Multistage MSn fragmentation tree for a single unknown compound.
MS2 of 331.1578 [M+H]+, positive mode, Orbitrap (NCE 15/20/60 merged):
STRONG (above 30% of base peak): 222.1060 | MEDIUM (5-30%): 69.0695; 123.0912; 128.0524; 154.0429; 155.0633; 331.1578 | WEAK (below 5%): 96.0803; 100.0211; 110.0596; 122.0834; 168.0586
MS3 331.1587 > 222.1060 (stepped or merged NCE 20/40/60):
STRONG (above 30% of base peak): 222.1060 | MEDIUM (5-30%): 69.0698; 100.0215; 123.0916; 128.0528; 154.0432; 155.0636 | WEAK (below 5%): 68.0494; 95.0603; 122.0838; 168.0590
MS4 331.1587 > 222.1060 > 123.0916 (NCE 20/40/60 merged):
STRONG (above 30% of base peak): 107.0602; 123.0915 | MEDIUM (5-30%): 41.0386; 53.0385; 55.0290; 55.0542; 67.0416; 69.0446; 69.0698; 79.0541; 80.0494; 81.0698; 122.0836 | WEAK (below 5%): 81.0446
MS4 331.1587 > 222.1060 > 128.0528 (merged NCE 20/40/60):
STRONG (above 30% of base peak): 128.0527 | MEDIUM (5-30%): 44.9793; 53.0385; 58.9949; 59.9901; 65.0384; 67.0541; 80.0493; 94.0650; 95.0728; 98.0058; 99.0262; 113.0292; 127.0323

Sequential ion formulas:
C17H23N4OS+ -(C6H7NO)-> C11H16N3S+
1. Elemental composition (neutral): C17H22N4OS
2. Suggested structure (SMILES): C1CC(COc2ccncc2C)CCN1c1nc(C2CC2)ns1
